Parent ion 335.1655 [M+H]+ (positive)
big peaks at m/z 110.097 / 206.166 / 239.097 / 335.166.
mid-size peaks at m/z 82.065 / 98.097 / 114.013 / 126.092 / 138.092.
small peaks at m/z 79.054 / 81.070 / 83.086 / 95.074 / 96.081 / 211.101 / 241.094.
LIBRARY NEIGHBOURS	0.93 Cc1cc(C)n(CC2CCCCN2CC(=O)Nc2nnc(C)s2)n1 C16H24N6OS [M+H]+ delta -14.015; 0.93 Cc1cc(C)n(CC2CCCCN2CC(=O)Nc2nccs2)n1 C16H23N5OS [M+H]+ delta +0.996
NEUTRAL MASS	334.1576
FORMULA	C15H22N6OS
SMILES	Cc1cc(C)n(CC2CCCCN2CC(=O)Nc2nncs2)n1
INSTRUMENT	Bruker timsTOF Pro 2
COLLISION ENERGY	stepped 20/40/60 eV
CCS	177.9
